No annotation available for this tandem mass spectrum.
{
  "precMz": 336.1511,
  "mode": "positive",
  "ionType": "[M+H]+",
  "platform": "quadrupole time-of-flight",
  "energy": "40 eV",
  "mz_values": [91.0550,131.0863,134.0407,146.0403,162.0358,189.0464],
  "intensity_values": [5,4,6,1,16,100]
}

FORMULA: C20H18FN3O
SMILES: O=C(NC1CC1Cc1ccccc1)c1c[nH]nc1-c1ccc(F)cc1
